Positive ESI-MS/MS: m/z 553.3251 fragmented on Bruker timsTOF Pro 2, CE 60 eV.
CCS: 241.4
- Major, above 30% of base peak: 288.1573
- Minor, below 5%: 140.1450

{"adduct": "[2M+Na]+", "formula": "C15H23NO3", "fragments": "288.1573 C15H23NNaO3+", "smiles": "Cc1ccoc1C(=O)N(CCCO)C1CCCCC1", "name": "N-cyclohexyl-N-(3-hydroxypropyl)-3-methylfuran-2-carboxamide"}
